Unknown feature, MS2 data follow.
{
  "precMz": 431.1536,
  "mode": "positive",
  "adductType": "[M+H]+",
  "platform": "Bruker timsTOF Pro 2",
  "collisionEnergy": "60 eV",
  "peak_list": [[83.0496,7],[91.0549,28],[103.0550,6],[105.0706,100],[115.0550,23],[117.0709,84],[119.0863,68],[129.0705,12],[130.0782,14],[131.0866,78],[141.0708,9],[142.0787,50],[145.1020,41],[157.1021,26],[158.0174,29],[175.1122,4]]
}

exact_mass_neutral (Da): 430.1459. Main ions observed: 175.1122 C12H15O+, 158.0174 C7H6ClFN+, 130.0782 C10H10+, 83.0496 C5H7O+. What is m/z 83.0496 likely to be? C5H7O+. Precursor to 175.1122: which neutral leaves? C11H10ClFN2O2. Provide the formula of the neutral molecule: C23H24ClFN2O3. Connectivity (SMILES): Cc1ccccc1C1(C(=O)NC2CCN(c3ccc(Cl)c(F)c3)C2=O)CCOCC1.
